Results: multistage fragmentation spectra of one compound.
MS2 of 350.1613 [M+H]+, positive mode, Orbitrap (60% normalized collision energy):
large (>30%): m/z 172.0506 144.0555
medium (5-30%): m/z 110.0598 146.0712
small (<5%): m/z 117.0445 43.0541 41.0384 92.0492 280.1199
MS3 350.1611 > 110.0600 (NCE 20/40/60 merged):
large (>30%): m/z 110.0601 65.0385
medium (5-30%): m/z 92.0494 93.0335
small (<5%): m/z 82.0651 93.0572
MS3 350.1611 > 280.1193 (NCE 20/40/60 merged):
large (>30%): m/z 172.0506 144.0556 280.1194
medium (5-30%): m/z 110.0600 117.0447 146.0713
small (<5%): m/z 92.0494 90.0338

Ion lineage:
C19H20N5O2+ -(C4H6O)-> C15H14N5O+
- Molecular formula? C19H19N5O2
- Please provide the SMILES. CC(C)C(=O)Nc1cccc(NC(=O)c2cccc(-c3ncn[nH]3)c2)c1
